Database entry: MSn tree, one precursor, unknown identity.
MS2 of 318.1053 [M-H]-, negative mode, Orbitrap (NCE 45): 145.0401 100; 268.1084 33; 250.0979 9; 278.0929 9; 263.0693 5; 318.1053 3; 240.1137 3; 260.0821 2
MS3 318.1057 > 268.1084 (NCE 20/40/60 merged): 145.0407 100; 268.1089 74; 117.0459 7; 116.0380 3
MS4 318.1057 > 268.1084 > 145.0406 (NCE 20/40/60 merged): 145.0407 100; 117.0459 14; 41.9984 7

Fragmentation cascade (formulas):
C16H14F2N3O2- -(CF2)-> C15H14N3O2- -(C7H9NO)-> C8H5N2O-
Formula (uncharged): C16H15F2N3O2. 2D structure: c1cc2cc(C(=O)N3CCC4(CC3)CC4(F)F)[nH]c(=O)c2cn1.
